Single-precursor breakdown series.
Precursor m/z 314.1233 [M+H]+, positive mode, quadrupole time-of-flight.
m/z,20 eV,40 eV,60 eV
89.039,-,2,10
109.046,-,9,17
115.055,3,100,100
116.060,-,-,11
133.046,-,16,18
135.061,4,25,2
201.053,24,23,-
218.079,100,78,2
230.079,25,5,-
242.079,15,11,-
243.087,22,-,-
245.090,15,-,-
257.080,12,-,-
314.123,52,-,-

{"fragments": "230.079 C11H11F3NO+, 218.079 C10H11F3NO+, 201.053 C10H8F3O+", "formula": "C13H14F3N5O", "smiles": "Cn1nnc(CNC2(c3cccc(OC(F)(F)F)c3)CC2)n1"}
